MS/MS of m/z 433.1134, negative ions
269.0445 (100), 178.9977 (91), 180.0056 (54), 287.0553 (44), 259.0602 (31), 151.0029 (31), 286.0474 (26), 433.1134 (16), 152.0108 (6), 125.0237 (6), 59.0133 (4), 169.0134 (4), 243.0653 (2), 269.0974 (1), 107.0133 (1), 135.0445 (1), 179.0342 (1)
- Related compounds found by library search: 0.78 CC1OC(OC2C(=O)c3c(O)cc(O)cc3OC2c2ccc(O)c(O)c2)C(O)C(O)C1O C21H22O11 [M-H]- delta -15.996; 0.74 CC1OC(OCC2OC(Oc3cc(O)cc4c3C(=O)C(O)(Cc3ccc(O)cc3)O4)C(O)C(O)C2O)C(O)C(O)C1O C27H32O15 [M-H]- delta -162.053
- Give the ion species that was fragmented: [M-H]-
- Possible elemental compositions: C21H22O10 (-1.4 ppm), C14H19F5N4O6 (-4.1 ppm), C10H25Cl2N10O3P (-4.4 ppm), C21H26Cl2F2O3 (-4.7 ppm), C13H25F6N2O3PS (-4.8 ppm); 140 CHNOPSFCl formulas within 5 ppm
- Formula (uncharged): C21H22O10
- What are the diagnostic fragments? 59.0133 = acetate or sugar cross-ring ion
- Compound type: Flavonoids / Flavonoid glycosides
- NP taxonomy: Shikimates and Phenylpropanoids / Flavonoids / Dihydroflavonols
- Inferred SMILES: O(C1OC(C)C(O)C(O)C1O)C1C(=O)c2c(O)cc(O)cc2OC1c1ccc(O)cc1
- Compound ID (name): Isoengeletin
- Instrument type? Orbitrap ID-X
- Collision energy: 30% (normalized)
